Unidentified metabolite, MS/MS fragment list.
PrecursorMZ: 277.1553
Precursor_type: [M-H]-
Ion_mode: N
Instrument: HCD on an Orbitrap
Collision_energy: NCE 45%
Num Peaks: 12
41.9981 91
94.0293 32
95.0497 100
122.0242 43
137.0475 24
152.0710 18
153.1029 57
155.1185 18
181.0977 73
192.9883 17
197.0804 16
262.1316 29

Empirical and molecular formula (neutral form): C15H22N2O3. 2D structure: Cc1coc(C)c1C(=O)NCC(=O)NC1CCCCC1. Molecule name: N-cyclohexyl-2-[(2,4-dimethylfuran-3-yl)formamido]acetamide.
